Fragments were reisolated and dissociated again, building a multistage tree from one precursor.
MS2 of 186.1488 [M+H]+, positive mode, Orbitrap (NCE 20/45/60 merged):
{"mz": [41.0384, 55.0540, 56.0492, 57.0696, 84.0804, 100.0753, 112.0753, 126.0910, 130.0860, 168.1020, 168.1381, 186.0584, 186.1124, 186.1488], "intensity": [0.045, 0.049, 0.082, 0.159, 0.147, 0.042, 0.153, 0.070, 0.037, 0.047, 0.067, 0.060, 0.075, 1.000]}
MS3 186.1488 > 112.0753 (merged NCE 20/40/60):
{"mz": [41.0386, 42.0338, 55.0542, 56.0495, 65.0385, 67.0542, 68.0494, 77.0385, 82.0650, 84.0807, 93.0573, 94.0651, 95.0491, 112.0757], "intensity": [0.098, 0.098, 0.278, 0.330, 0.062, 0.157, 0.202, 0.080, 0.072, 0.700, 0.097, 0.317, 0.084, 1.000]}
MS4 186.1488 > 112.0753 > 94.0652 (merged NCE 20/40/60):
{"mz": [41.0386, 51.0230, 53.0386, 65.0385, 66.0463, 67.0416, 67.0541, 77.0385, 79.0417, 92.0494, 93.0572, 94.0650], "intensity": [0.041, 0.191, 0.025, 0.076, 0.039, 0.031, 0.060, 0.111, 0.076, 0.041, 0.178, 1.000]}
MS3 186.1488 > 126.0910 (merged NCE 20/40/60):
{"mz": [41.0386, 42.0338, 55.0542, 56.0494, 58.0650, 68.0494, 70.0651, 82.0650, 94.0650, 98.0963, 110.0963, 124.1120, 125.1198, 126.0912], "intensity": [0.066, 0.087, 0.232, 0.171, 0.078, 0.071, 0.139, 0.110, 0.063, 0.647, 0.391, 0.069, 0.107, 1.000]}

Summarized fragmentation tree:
C10H20NO2+ -(C4H10O)-> C6H10NO+ -(H2O)-> C6H8N+
C10H20NO2+ -(C3H8O)-> C7H12NO+
Formula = C10H19NO2
Smiles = CC(C)CN1CCC(C(=O)O)CC1
